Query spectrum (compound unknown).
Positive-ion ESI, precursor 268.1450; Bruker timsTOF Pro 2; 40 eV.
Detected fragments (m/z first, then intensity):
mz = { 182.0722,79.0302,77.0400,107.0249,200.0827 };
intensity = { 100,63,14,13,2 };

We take [M+H]+, so the intact neutral weighs 268.1450 - 1.0073 = 267.1377 Da.
Candidate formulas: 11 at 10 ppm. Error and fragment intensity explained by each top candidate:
C16H17N3O +2.1 ppm, 100%
C13H18FN3O2 -2.2 ppm, 100%
C14H22NO2P -4.1 ppm, 100%
Candidate C16H17N3O preferred (+2.1 ppm, RDBE 10); candidates such as C13H18FN3O2 achieve the same coverage only with more heteroatom kinds.
Annotated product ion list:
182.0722 C11H8N3+, loss of C5H10O
107.0249 C5H3N2O+, loss of C11H15N
79.0302 C4H3N2+, loss of C12H15NO
77.0400 C6H5+, loss of C10H13N3O; phenyl
Observed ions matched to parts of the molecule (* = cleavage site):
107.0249 *C(=O)c1cnccn1
79.0302 *c1cnccn1
77.0400 *c1ccccc1
Hit: N-cyclopentyl-N-phenylpyrazine-2-carboxamide, C16H17N3O, O=C(c1cnccn1)N(c1ccccc1)C1CCCC1
